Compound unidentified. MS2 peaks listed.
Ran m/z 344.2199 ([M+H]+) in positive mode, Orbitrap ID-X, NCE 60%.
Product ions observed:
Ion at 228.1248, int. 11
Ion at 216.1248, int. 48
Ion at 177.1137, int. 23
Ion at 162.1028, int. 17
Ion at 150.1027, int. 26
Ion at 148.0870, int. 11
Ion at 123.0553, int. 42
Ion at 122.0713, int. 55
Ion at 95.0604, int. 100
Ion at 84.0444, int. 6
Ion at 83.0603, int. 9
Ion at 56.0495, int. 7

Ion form [M+H]+; neutral M computed as 344.2199 - 1.0073 = 343.2126.
Candidate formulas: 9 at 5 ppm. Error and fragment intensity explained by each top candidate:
C17H25N7O +1.6 ppm, 100%
C14H26FN7O2 -1.7 ppm, 83%
C15H30N5O2P -3.2 ppm, 83%
C17H25N7O (+1.6 ppm, RDBE 9) gives the best fit to the product ions.
Fragment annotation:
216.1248 C11H14N5+, loss of C6H12N2O
177.1137 C9H13N4+, loss of C8H13N3O
162.1028 C9H12N3+, loss of C8H14N4O
150.1027 C8H12N3+, loss of C9H14N4O
123.0553 C6H7N2O+, loss of C11H19N5
122.0713 C6H8N3+, loss of C11H18N4O
95.0604 C5H7N2+, loss of C12H19N5O
The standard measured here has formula C17H25N7O and structure CN(C)C(C(=O)N1CCCC(c2ccnc(N)n2)C1)c1cncn1C.
